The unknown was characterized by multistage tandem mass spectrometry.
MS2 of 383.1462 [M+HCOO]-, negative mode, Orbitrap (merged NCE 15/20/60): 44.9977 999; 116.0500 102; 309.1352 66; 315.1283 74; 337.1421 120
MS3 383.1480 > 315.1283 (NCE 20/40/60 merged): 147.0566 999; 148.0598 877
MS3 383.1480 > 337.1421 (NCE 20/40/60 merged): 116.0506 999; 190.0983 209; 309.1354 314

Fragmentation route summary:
C18H19N6O4- -(CH2O2)-> C17H17N6O2-
1. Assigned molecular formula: C17H18N6O2
2. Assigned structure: O=C(Nc1cnn(CC2CCCO2)c1)c1cn(-c2ccccc2)nn1
